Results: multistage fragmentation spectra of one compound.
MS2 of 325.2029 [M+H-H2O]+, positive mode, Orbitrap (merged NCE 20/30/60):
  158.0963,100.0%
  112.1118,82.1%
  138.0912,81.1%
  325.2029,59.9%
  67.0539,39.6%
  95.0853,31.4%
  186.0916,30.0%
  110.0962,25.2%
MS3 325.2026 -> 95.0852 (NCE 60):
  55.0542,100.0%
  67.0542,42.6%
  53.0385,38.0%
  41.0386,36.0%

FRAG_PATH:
C19H25N4O+ -(C12H14N4O)-> C7H11+
FORMULA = C19H26N4O2
SMILES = Cc1ccc(-n2nnc(CC(=O)N3CCCC3C(C)(C)O)c2C)cc1
